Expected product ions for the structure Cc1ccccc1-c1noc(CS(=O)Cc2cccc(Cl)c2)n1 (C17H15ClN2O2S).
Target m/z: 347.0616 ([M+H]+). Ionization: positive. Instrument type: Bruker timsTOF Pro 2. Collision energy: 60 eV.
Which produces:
149.0716=10.6
125.0159=100.0 = C7H6Cl+
107.0497=7.6
98.9999=11.6
89.0388=28.0 = C7H5+
79.0544=5.5 = C6H7+
77.0386=6.1 = C6H5+
CCS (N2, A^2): 167.2
